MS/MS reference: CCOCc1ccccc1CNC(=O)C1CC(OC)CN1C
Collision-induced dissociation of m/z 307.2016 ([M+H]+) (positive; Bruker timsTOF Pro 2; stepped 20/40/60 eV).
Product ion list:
**High (> 30 %)** 114.092	82.065
**Mid (5–30 %)** 307.202	261.161	67.042	105.070
**Low (≤ 5 %)** 80.050
